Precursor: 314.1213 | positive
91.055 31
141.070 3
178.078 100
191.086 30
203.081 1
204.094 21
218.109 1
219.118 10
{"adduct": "[M+H]+", "formula": "C18H19NO2S", "fragments": "219.118 C17H15+; 204.094 C16H12+; 191.086 C15H11+; 178.078 C14H10+; 91.055 C7H7+", "smiles": "CS(=O)(=O)NCC1CC2c3ccccc3C1c1ccccc12", "name": "N-({tetracyclo[6.6.2.0^{2,7}.0^{9,14}]hexadeca-2,4,6,9,11,13-hexaen-15-yl}methyl)methanesulfonamide", "instrument": "Bruker timsTOF Pro 2", "collision_energy": "40 eV", "ccs": "170.6"}
